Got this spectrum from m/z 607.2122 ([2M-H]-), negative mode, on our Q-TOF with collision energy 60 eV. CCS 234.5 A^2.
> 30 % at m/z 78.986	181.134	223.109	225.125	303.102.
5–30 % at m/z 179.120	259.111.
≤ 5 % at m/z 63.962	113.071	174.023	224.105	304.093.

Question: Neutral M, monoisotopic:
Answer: 304.1093
Question: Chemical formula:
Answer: C12H20N2O5S
Question: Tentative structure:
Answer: CS(=O)(=O)N1CCCC1C(=O)N1CCCC(C(=O)O)C1
